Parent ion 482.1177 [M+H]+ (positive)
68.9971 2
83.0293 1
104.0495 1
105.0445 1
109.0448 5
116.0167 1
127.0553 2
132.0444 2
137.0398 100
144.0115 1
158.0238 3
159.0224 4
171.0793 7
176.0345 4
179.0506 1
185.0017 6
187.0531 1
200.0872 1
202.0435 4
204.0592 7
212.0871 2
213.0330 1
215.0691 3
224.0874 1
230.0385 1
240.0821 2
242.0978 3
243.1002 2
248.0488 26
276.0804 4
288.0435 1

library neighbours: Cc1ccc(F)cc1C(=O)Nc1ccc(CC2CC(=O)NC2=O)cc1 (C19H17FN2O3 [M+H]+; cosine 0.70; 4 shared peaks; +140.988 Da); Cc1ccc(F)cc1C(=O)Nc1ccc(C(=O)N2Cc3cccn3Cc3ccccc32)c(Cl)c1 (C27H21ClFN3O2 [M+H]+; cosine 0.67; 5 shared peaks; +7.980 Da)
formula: C24H20FN3O5S
diagnostic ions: 109.0448 = fluorobenzyl
groups: ester, lactam, ketone, benzene ring, pyridine, thiazole, aryl fluoride
smiles: CCOC(=O)c1sc(N2C(=O)C(=O)C(=C(O)c3ccc(C)c(F)c3)C2c2cccnc2)nc1C
instrument: Orbitrap ID-X
collision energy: 60% (normalized)
